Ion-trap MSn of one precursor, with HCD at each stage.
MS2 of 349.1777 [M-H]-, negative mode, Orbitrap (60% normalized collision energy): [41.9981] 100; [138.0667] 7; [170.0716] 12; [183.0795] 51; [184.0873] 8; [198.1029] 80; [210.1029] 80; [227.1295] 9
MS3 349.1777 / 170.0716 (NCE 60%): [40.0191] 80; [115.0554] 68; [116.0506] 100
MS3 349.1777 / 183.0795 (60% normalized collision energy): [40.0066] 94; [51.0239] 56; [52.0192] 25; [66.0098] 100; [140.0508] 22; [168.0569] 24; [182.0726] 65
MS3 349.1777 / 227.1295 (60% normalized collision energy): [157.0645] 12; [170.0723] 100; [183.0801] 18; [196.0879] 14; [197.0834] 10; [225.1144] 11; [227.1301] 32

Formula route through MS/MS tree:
C19H21N6O-, minus C9H13N3O gives C10H8N3-
C19H21N6O-, minus C8H12N3O gives C11H9N3-
C19H21N6O-, minus C6H6N2O gives C13H15N4-
{"formula": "C19H22N6O", "smiles": "Cc1cc(C(=O)N2CCC(c3nc(-c4ccccc4)n[nH]3)CC2)nn1C"}
